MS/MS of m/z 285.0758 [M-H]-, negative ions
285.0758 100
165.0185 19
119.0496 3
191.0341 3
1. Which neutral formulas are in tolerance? C9H17ClF2N4S (+0.1 ppm), C16H14O5 (-3.7 ppm), C12H10F4N4 (-3.8 ppm); 21 CHNOPSFCl formulas within 5 ppm
2. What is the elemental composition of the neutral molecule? C16H14O5
3. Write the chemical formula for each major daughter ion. 191.0341 C10H7O4-, 165.0185 C8H5O4-, 119.0496 C8H7O-
4. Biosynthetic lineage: Shikimates and Phenylpropanoids / Flavonoids
5. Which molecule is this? Poriol
6. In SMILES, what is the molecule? Cc1c(O)cc2c(c1O)C(=O)CC(c1ccc(O)cc1)O2
7. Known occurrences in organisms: Pinus morrisonicola
8. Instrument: Orbitrap ID-X
9. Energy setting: NCE 20%
